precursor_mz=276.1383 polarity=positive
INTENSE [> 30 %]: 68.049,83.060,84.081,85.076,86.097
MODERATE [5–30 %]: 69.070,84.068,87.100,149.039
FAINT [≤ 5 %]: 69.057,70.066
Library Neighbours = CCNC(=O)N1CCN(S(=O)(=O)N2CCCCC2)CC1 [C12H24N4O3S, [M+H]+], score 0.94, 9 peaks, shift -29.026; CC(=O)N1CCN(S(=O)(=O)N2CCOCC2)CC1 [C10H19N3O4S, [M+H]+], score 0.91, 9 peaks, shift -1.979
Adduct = [M+H]+
Candidate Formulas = C11H18F5NO (+0.6 ppm), C11H21N3O3S (+2.4 ppm), C6H16F3N7O2 (-2.7 ppm), C11H21F4NS (-7.5 ppm); 17 CHNOPSFCl formulas within 10 ppm
Formula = C11H21N3O3S
Groups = amide, sulfonamide, piperidine, piperazine
Smiles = CC(=O)N1CCN(S(=O)(=O)N2CCCCC2)CC1
Instrument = Bruker timsTOF Pro 2
Collision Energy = 60 eV
Ccs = 159.6
